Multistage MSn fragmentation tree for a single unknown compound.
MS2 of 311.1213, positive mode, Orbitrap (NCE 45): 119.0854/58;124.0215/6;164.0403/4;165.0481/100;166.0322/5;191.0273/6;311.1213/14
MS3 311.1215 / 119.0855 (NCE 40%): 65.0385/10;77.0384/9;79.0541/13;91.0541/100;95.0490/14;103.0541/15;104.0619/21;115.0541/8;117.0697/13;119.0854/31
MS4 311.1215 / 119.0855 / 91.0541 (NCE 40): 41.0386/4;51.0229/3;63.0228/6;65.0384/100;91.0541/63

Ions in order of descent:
C18H19N2OS+, minus C9H8N2OS gives C9H11+, minus C2H4 gives C7H7+
Question: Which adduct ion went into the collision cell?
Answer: [M+H]+
Question: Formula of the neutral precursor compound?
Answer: C18H18N2OS
Question: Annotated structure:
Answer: Cc1ccc(CC(=O)Nc2ccc3sc(C)nc3c2)c(C)c1
